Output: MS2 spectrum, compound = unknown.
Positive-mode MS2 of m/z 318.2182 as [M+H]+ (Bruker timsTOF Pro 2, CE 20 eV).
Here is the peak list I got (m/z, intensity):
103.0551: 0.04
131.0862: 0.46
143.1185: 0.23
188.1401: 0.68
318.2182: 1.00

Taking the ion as [M+H]+, the neutral mass is 318.2182 - 1.0073 = 317.2109 Da.
There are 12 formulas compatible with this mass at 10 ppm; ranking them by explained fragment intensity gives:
C18H27N3O2 +1.9 ppm, 100%
C15H28FN3O3 -1.7 ppm, 64%
C13H25F2N7 -9.5 ppm, 64%
Most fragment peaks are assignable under C18H27N3O2, so it is kept (+1.9 ppm, RDBE 7).
MS2 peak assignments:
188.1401 C8H18N3O2+, loss of C10H10
143.1185 C7H15N2O+, loss of C11H13NO
131.0862 C10H11+, loss of C8H17N3O2
103.0551 C8H7+, loss of C10H21N3O2
Our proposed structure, O=C(CN1CCN(CCO)CC1)NC1(c2ccccc2)CCC1, matches the formula C18H27N3O2.
